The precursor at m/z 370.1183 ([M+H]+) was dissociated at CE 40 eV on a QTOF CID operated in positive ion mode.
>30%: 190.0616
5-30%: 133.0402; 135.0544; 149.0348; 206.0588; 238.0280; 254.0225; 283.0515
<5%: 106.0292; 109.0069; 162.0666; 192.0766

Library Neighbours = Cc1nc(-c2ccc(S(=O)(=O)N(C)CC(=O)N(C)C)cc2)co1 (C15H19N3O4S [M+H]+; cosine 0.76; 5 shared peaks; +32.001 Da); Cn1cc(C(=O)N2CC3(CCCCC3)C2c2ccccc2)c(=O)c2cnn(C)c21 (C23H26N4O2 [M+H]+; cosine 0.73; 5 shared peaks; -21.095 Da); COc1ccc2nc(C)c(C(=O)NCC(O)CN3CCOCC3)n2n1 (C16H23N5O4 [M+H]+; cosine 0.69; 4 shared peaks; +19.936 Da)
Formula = C14H19N5O5S
Fragments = 254.0225 C9H8N3O4S+; 238.0280 C9H8N3O3S+; 190.0616 C9H8N3O2+
Smiles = CC(C)NC(=O)CNS(=O)(=O)c1cnc2c(c1)c(=O)n(C)c(=O)n2C
Name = 2-{1,3-dimethyl-2,4-dioxo-1H,2H,3H,4H-pyrido[2,3-d]pyrimidine-6-sulfonamido}-N-(propan-2-yl)acetamide
